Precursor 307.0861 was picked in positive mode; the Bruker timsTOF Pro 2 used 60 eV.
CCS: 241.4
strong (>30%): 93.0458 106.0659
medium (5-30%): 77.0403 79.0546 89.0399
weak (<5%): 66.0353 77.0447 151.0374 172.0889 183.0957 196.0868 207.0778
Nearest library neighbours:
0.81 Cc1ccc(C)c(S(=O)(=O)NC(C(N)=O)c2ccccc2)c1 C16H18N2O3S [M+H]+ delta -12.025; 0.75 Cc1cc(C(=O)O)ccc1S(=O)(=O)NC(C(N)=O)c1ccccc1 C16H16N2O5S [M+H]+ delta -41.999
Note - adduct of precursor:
[M+H]+
Elemental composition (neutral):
C13H14N4O3S
Suggested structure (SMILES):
Cc1cnc(C(=O)Nc2ccc(CS(N)(=O)=O)cc2)cn1
Annotated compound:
5-methyl-N-[4-(sulfamoylmethyl)phenyl]pyrazine-2-carboxamide
